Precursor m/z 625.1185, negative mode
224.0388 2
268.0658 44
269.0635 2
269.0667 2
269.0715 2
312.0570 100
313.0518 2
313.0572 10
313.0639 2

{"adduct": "[2M-H]-", "formula": "C13H15NO6S", "smiles": "O=C(O)C1CN(S(=O)(=O)c2cccc3c2OCC3)CCO1", "instrument": "Bruker timsTOF Pro 2", "collision_energy": "40 eV", "ccs": "223.6"}
